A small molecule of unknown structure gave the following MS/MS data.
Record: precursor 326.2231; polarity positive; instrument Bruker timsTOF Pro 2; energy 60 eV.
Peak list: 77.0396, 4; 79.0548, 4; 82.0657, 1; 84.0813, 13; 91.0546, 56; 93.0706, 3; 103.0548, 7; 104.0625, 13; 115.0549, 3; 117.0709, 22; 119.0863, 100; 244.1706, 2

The [M+H]+ assignment implies a neutral mass of 326.2231 - 1.0073 = 325.2158 Da.
formula_candidates=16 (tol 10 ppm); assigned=C20H27N3O; error=+1.3 ppm; rdbe=9
Taking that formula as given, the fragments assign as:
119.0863 C9H11+, loss of C11H17N3O
117.0709 C9H9+, loss of C11H19N3O
104.0625 C8H8+, loss of C12H20N3O
91.0546 C7H7+, loss of C13H21N3O; benzyl/tropylium
84.0813 C5H10N+, loss of C15H18N2O
Answer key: 3-(4-ethylphenyl)-1-{2-[(2-methyl-1H-imidazol-1-yl)methyl]pyrrolidin-1-yl}propan-1-one (C20H27N3O); SMILES c1cnc(C)n1CC1CCCN1C(=O)CCc1ccc(CC)cc1
